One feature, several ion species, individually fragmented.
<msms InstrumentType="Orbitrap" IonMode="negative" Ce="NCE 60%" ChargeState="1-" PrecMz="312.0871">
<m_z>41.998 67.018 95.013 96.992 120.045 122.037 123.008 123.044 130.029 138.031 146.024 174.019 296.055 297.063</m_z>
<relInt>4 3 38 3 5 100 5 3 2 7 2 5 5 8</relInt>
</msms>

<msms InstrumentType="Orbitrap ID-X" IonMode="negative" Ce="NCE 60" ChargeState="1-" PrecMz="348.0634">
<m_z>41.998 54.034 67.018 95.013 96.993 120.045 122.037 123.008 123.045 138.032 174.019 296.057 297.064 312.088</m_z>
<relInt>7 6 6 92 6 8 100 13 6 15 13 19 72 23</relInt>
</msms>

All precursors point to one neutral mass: 313.0944 from 312.0871 as [M-H]-, 313.0940 from 348.0634 as [M+Cl]-.
1. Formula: C17H15NO5
2. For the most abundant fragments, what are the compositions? from the [M-H]- precursor, 297.063 C16H11NO5-; 296.055 C16H10NO5-; 174.019 C9H4NO3-; 122.037 C7H6O2-; 120.045 C7H6NO-
3. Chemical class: Organoheterocyclic compounds / Isocoumarans
4. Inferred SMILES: O=C(Nc1ccc2c(c1)COC2=O)c1cc(OC)cc(OC)c1
